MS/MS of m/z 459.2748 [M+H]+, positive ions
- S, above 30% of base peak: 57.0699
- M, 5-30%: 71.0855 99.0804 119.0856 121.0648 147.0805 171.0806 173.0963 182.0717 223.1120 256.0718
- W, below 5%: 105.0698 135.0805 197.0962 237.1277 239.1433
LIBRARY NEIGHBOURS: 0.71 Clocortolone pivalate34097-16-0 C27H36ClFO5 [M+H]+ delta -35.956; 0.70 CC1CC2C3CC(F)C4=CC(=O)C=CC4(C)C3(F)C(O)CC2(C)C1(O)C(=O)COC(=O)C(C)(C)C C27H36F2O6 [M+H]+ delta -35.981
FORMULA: C27H38O6
FRAGMENTS: 223.1120 C16H15O+; 173.0963 C12H13O+; 171.0806 C12H11O+; 147.0805 C10H11O+; 121.0648 C8H9O+; 99.0804 C6H11O+; 71.0855 C5H11+; 57.0699 C4H9+
DIAGNOSTIC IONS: 57.0699 = butyl cation
CLASS: Pregnane steroids
GROUPS: ester, ketone, alcohol, steroid-type tetracycle
SMILES: CC(C)(C)CC(=O)OCC(=O)C1(O)CCC2C3CCC4=CC(=O)C=CC4(C)C3C(O)CC21C
NAME: prednisolone tebutate
INSTRUMENT: Orbitrap ID-X
COLLISION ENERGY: 60% (normalized)
